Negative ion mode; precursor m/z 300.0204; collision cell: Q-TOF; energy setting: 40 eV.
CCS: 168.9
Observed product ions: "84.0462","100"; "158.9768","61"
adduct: [M-H]-
formula: C13H13Cl2NO3
fragments: 158.9768 C7H5Cl2-, 84.0462 C4H6NO-
rdbe: 7
smiles: C(Cc1ccc(Cl)cc1Cl)NC(=O)C1(C(=O)O)CC1
